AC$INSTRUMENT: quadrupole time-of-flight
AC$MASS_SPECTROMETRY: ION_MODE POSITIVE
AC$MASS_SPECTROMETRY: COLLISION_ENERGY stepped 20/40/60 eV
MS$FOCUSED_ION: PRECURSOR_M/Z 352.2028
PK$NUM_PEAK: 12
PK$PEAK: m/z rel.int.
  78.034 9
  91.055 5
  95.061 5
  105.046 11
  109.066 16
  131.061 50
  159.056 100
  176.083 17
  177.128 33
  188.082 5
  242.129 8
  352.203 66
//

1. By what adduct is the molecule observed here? [M+H]+
2. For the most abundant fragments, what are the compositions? 242.129 C14H16N3O+; 188.082 C10H10N3O+; 177.128 C12H17O+; 176.083 C9H10N3O+; 159.056 C9H7N2O+; 131.061 C8H7N2+; 109.066 C7H9O+; 91.055 C7H7+
3. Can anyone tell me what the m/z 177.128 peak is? C12H17O+
4. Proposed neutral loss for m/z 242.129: C7H10O
5. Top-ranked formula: C21H25N3O2
6. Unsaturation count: 11
7. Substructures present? tertiary amine; pyridine; furan; pyrimidine
8. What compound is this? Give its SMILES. CCc1ccc(C2CCCCCN2Cc2cc(=O)n3ccccc3n2)o1
